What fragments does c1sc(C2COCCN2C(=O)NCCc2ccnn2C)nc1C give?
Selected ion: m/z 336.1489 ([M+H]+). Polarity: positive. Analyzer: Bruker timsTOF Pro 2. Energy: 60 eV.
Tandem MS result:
73.0108 <0.093> 86.0599 <0.199> 100.0217 <1.000> 102.0175 <0.054> 109.0765 <0.079> 113.0297 <0.044> 142.0325 <0.062>
